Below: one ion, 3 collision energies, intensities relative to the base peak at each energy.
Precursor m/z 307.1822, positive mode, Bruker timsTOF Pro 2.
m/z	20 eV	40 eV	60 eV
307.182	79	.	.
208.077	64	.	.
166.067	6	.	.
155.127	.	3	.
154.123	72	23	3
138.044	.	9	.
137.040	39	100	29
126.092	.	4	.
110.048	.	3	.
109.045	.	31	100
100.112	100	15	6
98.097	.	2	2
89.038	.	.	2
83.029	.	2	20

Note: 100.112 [C6H14N+] is the top peak at low CE, replaced by 109.045 [C7H6F+] once the energy is high.
{"adduct": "[M+H]+", "fragments": "208.077 C11H11FNO2+, 154.123 C9H16NO+, 137.040 C8H6FO+, 109.045 C7H6F+, 100.112 C6H14N+", "formula": "C17H23FN2O2", "smiles": "Cc1ccc(F)cc1C(=O)NCCC(=O)N1CCCCCC1", "name": "N-[3-(azepan-1-yl)-3-oxopropyl]-5-fluoro-2-methylbenzamide"}
